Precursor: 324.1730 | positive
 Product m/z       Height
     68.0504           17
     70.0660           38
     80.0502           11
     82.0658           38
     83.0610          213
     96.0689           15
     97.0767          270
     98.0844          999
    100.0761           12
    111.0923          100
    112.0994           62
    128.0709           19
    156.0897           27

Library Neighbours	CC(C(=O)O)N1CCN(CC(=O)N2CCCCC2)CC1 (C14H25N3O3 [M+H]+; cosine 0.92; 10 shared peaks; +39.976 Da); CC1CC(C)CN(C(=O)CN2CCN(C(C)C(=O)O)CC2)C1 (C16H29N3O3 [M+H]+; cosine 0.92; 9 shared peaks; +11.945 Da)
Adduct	[M+H]+
Formula	C16H22FN3O3
Smiles	COC(=O)CN1CCN(CCC(=O)Nc2cccc(F)c2)CC1
Name	methyl 2-(4-{2-[(3-fluorophenyl)carbamoyl]ethyl}piperazin-1-yl)acetate
Instrument	Bruker timsTOF Pro 2
Collision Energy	60 eV
Ccs	182.9
